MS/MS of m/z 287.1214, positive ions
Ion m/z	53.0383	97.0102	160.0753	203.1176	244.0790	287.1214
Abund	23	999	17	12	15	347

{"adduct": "[M+H]+", "candidate_formulas": "C16H18N2OS (+0.5 ppm), C12H21ClF2O3 (-2.1 ppm), C13H19FN2O2S (-3.5 ppm), C13H16F2N2O3 (+4.3 ppm); 12 CHNOPSFCl formulas within 5 ppm", "formula": "C16H18N2OS", "fragments": "97.0102 C5H5S+", "smiles": "c12cccc(=O)n1CC1CC2CN(Cc2cccs2)C1", "instrument": "Orbitrap ID-X", "collision_energy": "merged NCE 20/30/60"}
